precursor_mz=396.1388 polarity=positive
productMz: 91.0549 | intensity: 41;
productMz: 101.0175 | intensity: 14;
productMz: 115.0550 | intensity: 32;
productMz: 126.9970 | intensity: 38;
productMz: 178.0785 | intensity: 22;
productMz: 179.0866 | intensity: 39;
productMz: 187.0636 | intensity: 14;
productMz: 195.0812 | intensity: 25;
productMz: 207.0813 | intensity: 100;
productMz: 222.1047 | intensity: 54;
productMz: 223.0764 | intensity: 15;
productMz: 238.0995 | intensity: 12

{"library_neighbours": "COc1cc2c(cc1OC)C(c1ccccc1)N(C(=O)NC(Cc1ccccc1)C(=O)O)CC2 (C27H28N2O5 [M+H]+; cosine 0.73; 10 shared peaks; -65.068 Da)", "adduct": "[M+H]+", "formula": "C21H21N3O3S", "fragments": "207.0813 C15H11O+, 179.0866 C14H11+, 91.0549 C7H7+", "smiles": "COc1cc2c(cc1OC)C(c1ccccc1)N(C(=O)Nc1nccs1)CC2", "instrument": "Bruker timsTOF Pro 2", "collision_energy": "60 eV", "ccs": "194.6"}
